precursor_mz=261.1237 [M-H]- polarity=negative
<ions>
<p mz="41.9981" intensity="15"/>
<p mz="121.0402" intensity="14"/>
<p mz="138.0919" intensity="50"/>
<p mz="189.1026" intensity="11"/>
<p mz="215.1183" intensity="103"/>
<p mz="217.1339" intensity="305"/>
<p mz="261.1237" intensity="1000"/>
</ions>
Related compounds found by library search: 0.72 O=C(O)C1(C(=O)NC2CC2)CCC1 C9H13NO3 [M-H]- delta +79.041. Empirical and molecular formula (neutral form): C14H18N2O3. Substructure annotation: carboxylic acid, amide, pyridine, piperidine. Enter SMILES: O=C(O)CCC1CCCN(C(=O)c2cccnc2)C1. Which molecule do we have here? 3-[1-(pyridine-3-carbonyl)piperidin-3-yl]propanoic acid. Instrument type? Orbitrap ID-X. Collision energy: NCE 20/30/60 merged.
